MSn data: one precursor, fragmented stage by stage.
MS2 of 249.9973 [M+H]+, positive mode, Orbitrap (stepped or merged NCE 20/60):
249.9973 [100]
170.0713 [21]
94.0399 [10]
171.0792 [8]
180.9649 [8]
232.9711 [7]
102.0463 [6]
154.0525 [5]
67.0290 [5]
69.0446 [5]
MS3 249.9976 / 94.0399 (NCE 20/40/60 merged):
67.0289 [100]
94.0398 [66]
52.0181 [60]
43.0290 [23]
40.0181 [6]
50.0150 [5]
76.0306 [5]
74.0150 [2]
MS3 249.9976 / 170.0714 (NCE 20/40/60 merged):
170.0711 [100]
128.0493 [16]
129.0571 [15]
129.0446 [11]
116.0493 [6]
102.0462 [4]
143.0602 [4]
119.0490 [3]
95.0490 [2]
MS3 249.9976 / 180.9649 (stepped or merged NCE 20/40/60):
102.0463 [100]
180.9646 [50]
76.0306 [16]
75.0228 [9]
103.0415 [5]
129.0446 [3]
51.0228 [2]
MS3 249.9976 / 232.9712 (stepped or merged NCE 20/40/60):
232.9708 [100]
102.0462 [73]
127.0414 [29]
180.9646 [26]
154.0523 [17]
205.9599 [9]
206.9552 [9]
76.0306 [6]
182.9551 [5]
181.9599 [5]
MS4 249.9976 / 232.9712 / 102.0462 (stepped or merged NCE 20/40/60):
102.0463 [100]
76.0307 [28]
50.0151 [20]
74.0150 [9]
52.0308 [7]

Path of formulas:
C10H9BrN3+, minus C6H5Br gives C4H4N3+
C10H9BrN3+, minus BrH gives C10H8N3+
C10H9BrN3+, minus H3N gives C10H6BrN2+
{"formula": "C10H8BrN3", "smiles": "Nc1nccc(-c2ccc(Br)cc2)n1"}
